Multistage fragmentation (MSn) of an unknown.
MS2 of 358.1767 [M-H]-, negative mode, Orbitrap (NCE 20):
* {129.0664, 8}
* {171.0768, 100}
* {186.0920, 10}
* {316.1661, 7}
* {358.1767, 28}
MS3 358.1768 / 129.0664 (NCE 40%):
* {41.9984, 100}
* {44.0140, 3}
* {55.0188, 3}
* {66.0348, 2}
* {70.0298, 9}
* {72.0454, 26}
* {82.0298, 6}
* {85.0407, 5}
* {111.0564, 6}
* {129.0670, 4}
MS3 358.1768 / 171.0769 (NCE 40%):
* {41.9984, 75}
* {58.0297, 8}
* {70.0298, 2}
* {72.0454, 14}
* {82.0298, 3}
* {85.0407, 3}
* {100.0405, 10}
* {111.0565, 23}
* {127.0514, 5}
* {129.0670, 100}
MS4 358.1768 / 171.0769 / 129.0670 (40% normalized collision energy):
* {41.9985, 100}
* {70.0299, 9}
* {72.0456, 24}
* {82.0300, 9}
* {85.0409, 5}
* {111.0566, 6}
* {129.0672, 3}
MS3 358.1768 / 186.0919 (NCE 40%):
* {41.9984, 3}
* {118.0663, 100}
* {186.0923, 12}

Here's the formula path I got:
C19H24N3O4-, minus C14H15NO2 gives C5H9N2O2-
C19H24N3O4-, minus C12H13NO gives C7H11N2O3-, minus C2H2O gives C5H9N2O2-
C19H24N3O4-, minus C7H12N2O3 gives C12H12NO-
Elemental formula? C19H25N3O4. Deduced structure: CC(=O)N1CC(O)CC1C(=O)NC(C)c1ccc(NC(=O)C2CC2)cc1. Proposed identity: (2R,4R)-1-acetyl-N-[1-(4-cyclopropaneamidophenyl)ethyl]-4-hydroxypyrrolidine-2-carboxamide.
